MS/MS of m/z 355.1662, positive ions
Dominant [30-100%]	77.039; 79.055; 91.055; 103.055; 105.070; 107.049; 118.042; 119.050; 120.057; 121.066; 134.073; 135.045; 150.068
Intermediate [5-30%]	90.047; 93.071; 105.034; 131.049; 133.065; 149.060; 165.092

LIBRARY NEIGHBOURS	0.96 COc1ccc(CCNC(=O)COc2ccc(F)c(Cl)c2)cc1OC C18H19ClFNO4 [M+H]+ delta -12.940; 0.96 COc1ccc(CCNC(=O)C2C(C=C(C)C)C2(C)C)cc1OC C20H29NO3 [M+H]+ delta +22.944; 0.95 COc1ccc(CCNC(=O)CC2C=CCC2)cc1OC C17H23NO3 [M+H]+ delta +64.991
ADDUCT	[M+H]+
FORMULA	C20H22N2O4
DIAGNOSTIC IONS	121.066 = methoxybenzyl, 107.049 = hydroxybenzyl, 91.055 = benzyl/tropylium, 77.039 = phenyl
SMILES	COc1ccc(CCN(C)C(=O)COc2cccc(C#N)c2)cc1OC
INSTRUMENT	Bruker timsTOF Pro 2
COLLISION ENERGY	60 eV
CCS	179.3
